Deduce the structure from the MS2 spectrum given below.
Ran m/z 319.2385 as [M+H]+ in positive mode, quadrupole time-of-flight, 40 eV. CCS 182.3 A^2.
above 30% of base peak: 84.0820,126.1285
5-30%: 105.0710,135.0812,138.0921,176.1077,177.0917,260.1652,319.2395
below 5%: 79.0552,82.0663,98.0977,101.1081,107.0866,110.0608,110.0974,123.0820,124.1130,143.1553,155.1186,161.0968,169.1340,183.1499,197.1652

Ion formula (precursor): C19H31N2O2+. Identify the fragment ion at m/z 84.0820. C5H10N+. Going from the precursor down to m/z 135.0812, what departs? C10H20N2O. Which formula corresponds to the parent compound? C19H30N2O2. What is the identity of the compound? 3-(3,4-dimethylphenoxy)-N-[1-(propan-2-yl)piperidin-4-yl]propanamide. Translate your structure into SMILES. Cc1ccc(OCCC(=O)NC2CCN(C(C)C)CC2)cc1C.
